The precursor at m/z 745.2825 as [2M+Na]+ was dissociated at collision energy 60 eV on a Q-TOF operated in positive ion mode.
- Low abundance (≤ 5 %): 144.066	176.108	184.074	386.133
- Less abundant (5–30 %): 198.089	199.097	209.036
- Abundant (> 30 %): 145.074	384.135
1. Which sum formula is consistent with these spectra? C18H23N3O3S
2. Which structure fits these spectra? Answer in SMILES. COc1ccc(C)c2c1N(S(=O)(=O)c1cn3c(n1)CCCC3)CCC2
